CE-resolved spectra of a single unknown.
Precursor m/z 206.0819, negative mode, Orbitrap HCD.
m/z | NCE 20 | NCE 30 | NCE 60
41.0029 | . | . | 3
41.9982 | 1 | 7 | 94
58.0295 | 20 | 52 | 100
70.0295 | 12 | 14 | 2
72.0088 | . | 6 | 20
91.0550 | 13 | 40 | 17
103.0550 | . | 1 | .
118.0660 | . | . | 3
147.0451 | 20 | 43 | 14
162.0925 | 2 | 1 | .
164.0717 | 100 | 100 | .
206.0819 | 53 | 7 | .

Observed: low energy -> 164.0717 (C9H10NO2-) base peak; high energy -> 58.0295 (C2H4NO-) base peak.
ADDUCT: [M-H]-
FRAGMENTS: 164.0717 C9H10NO2-, 147.0451 C9H7O2-, 91.0550 C7H7-, 72.0088 C2H2NO2-, 70.0295 C3H4NO-, 58.0295 C2H4NO-, 41.9982 CNO-
FORMULA: C11H13NO3
CLASS: Carboxylic acids and derivatives / Amino acids, peptides, and analogues
NP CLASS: Amino acids and Peptides; Small peptides
SMILES: CC(=O)NC(Cc1ccccc1)C(=O)O
NAME: N-Acetyl-DL-phenylalanine
